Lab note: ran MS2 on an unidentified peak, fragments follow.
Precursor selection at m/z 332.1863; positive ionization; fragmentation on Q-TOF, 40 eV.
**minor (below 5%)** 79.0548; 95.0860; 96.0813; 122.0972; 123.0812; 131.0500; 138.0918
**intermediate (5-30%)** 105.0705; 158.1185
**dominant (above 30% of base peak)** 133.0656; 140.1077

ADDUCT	[M+H]+
PRECURSOR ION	C19H26NO4+
FRAGMENTS	158.1185 C8H16NO2+, 140.1077 C8H14NO+, 133.0656 C9H9O+, 131.0500 C9H7O+, 105.0705 C8H9+
FORMULA	C19H25NO4
GROUPS	carboxylic acid, amide, benzene ring, piperidine
SMILES	O=C(O)CCC1CCCCN1C(=O)CC1CCOc2ccccc21
